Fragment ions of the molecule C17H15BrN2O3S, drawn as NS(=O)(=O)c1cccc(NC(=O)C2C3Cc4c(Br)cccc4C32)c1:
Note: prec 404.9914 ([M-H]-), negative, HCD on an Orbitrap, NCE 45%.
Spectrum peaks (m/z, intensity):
high (over 30%)	78.918 [Br-] / 171.023 [C6H7N2O2S-]
mid (5 to 30%)	79.981 [H2NO2S-] / 107.061 / 133.040 / 197.002 [C7H5N2O3S-] / 222.976 [C10H8BrO-] / 232.960
